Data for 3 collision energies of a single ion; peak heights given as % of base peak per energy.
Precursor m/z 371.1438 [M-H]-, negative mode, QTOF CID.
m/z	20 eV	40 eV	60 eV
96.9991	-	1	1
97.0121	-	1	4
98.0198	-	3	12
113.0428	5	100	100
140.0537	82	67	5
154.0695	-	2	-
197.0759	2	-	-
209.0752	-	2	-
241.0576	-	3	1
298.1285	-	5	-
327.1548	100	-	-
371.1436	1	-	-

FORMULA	C20H24N2O3S
SMILES	CC(C)(C)c1ncsc1C(=O)N1CCC(C(=O)O)(c2ccccc2)CC1
